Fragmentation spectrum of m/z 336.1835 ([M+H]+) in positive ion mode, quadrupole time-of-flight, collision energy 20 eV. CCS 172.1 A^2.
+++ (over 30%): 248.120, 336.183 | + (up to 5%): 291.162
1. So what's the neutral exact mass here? 335.1758
2. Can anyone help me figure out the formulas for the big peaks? 248.120 C13H15FN3O+
3. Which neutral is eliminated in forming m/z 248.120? C3H8N2O
4. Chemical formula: C16H22FN5O2
5. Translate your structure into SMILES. CN(CC(N)=O)CC1CN(c2nc3c(F)cccc3n2C)CCO1
